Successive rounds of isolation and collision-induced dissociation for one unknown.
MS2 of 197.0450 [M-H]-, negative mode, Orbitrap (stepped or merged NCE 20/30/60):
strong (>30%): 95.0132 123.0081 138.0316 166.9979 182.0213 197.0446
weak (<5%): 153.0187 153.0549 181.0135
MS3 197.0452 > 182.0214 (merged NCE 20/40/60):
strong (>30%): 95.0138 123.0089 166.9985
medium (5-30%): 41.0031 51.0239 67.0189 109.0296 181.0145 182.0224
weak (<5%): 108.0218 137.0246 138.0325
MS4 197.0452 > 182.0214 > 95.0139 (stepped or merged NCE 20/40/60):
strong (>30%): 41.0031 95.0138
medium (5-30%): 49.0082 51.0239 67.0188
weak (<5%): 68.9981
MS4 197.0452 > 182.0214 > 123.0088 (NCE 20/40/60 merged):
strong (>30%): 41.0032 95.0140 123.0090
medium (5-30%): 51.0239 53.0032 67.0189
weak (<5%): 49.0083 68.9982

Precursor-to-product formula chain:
C9H9O5- -(CH3)-> C8H6O5- -(C2H3O2)-> C6H3O3-
Formula	C9H10O5
Smiles	COc1ccc(C(=O)O)c(O)c1OC
Name	2-Hydroxy-3,4-dimethoxybenzoic acid
